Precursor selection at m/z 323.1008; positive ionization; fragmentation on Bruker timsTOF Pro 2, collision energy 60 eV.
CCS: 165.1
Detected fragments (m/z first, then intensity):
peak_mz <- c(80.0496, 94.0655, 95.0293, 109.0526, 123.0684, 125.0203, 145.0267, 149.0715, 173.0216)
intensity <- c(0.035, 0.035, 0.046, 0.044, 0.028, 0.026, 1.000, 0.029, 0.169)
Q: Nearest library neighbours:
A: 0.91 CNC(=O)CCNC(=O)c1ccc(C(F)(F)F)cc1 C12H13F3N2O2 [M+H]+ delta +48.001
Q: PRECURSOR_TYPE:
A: [M+H]+
Q: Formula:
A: C16H13F3N2O2
Q: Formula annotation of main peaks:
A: 173.0216 C8H4F3O+; 145.0267 C7H4F3+; 109.0526 C6H7NO+; 94.0655 C6H8N+; 80.0496 C5H6N+
Q: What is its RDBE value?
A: 10
Q: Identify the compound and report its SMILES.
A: Cc1cnc2c(c1)N(C(=O)c1ccccc1C(F)(F)F)CCO2
